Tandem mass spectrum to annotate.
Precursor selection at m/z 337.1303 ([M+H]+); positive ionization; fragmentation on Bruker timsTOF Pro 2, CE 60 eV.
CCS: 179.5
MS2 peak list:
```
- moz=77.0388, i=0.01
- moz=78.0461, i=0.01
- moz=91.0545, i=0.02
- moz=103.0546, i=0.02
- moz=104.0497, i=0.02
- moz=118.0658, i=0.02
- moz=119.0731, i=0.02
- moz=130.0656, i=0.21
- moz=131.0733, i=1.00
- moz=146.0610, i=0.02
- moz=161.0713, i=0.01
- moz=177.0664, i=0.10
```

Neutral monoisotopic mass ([M+H]+): 337.1303 - 1.0073 = 336.1230 Da
Accurate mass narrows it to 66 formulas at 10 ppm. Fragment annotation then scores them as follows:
C11H16N10OS +0.3 ppm, 100%
C15H17FN4O4 -1.1 ppm, 100%
C18H16N4O3 +2.3 ppm, 100%
C16H21N2O4P -2.6 ppm, 100%
C17H21ClN2O3 -3.1 ppm, 100%
Equal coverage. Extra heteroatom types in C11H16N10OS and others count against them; C18H16N4O3 stands (+2.3 ppm, RDBE 13).
Annotated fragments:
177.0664 C9H9N2O2+, loss of C9H8N2O
131.0733 C9H9N+, loss of C9H8N3O3
130.0656 C9H8N+, loss of C9H9N3O3
Fragmentation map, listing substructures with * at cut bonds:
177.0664 *CN1CCc2ccc([N+](=O)[O-])cc21
131.0733 *CN1CCc2ccc(*)cc21
130.0656 *CN1CCc2ccc(*)cc21
Conclusion: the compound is Cn1c(CN2CCc3ccc([N+](=O)[O-])cc32)nc2ccccc2c1=O, formula C18H16N4O3.
